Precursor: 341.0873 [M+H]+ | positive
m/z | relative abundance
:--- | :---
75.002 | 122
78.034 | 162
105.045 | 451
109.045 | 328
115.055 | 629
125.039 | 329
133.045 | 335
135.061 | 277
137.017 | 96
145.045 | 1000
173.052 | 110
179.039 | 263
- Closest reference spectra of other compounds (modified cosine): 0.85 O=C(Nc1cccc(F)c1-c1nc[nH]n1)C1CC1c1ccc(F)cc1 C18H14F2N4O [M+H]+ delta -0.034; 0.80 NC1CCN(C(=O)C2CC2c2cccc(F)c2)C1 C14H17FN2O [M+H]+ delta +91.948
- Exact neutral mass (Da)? 340.0794
- Provide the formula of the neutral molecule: C17H13FN4OS
- Propose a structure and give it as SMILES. O=C(Nc1nnc(-c2ccccn2)s1)C1CC1c1ccc(F)cc1
- MS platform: Bruker timsTOF Pro 2
- Which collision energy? 60 eV
- CCS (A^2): 184.5
